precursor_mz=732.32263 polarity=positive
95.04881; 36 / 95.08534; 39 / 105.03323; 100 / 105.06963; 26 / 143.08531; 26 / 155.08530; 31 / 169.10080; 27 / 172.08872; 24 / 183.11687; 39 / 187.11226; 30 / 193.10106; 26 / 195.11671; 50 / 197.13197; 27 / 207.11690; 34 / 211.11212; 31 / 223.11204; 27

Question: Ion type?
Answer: [M+NH4]+
Question: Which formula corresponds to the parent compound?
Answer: C37H46O14
Question: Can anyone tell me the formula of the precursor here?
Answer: C37H50NO14+
Question: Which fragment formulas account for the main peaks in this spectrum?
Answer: 105.03323 C7H5O+, 95.08534 C7H11+, 95.04881 C6H7O+
Question: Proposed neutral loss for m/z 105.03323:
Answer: C30H45NO13
Question: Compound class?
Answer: Carboxylic acids and derivatives / Hexacarboxylic acids and derivatives
Question: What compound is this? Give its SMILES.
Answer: CC(=O)OCC(=O)OC1C2C(OC(=O)c3ccccc3)C(C)CC2(O)C(OC(C)=O)C2(C)C3CC(C)(C)C(=O)C3CC1(OC(C)=O)C2OC(C)=O
Question: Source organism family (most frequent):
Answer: Euphorbiaceae
Question: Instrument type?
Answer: Orbitrap ID-X
Question: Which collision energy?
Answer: NCE 60
